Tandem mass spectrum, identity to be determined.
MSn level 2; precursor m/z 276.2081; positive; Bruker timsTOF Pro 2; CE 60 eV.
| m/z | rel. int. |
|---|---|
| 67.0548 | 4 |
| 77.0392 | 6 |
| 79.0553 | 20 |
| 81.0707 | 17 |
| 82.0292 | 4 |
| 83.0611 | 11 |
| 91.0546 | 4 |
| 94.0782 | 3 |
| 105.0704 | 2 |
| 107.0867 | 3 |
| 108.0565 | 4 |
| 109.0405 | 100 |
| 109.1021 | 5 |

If [M+H]+ is correct, the neutral compound is 276.2081 - 1.0073 = 275.2008 Da.
6 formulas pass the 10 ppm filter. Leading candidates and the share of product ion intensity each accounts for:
C13H26FN3O2 -0.3 ppm, 22%
C14H30NO2P -2.2 ppm, 73%
C15H30ClNO -2.8 ppm, 57%
C16H25N3O +3.9 ppm, 100%
C9H22FN9 +9.5 ppm, 36%
m/z 83.0611 fits C16H25N3O (as C4H7N2+) and rules out C14H30NO2P.
best_formula=C16H25N3O ppm_error=+3.9 rdbe=6
Annotated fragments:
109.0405 C5H5N2O+, loss of C11H21N
83.0611 C4H7N2+, loss of C12H19NO
81.0707 C6H9+, loss of C10H17N3O
79.0553 C6H7+, loss of C10H19N3O
77.0392 C6H5+, loss of C10H21N3O
Conclusion: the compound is O=C(NCC12CCC(CC1)C2)c1cnn(C(C)C)c1C, formula C16H25N3O.
Stereo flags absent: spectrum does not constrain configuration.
